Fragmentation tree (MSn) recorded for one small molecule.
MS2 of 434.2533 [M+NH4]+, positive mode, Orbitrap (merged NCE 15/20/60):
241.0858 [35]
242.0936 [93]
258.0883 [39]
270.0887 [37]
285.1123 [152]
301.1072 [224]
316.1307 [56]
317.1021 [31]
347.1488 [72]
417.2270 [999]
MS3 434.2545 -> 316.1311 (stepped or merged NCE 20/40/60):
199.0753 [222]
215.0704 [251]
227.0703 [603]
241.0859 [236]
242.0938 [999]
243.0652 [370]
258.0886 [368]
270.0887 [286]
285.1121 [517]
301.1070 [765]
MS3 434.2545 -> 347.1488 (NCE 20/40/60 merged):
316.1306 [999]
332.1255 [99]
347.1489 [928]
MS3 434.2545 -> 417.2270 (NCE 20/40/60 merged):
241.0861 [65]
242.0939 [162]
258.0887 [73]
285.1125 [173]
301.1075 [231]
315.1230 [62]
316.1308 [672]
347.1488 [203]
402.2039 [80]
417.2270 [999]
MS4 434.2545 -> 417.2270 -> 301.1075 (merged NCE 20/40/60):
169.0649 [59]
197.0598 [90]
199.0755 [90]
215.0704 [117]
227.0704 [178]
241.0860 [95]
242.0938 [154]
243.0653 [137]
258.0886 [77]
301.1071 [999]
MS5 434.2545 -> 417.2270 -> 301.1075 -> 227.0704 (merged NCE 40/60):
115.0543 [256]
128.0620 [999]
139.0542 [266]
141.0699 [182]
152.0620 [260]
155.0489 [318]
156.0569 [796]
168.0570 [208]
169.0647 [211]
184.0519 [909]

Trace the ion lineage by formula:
C24H36NO6+ -(C6H16NO)-> C18H20O5+
C24H36NO6+ -(C5H13N)-> C19H23O6+
C24H36NO6+ -(H3N)-> C24H33O6+ -(C7H16O)-> C17H17O5+
1. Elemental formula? C24H32O6
2. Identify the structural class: Tannins / Hydrolyzable tannins
3. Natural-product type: Shikimates and Phenylpropanoids / Lignans
4. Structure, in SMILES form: COc1c(OC)c(OC)cc2c1-c1c(cc(OC)c(OC)c1OC)CC(C)C(C)C2
5. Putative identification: schisandrin A
